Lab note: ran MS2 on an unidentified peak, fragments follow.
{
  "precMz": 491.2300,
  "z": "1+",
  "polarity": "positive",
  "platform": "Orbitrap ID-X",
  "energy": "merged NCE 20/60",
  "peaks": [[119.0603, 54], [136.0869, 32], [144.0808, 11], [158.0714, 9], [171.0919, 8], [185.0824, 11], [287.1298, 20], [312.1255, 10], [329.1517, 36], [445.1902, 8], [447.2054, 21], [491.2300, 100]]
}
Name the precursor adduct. [M+H]+. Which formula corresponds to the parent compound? C28H26N8O. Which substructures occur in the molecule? aniline nitrogen, benzene ring, pyridine, morpholine, pyrimidine. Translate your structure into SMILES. Cc1ccc(-c2ncn(-c3ccc(Nc4nccc(-c5cccc(N6CCOCC6)c5)n4)cc3)n2)cn1.
